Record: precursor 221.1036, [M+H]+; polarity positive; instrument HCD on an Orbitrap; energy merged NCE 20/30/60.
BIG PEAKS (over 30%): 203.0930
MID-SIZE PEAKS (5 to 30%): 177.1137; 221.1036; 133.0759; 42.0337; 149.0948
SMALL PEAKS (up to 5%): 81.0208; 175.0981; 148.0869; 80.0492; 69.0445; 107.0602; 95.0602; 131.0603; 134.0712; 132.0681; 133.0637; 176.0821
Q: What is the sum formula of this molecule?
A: C10H12N4O2
Q: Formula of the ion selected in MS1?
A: C10H13N4O2+
Q: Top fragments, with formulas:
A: 203.0930 C10H11N4O+, 177.1137 C9H13N4+, 175.0981 C9H11N4+, 107.0602 C6H7N2+, 80.0492 C5H6N+, 69.0445 C3H5N2+
Q: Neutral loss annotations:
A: H2O (water) to 203.0930, CO2 (carbon dioxide) to 177.1137, CH2O2 (formic acid (or H2O + CO)) to 175.0981
Q: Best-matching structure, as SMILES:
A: Cc1cnn(-c2c(C(=O)O)c(C)nn2C)c1
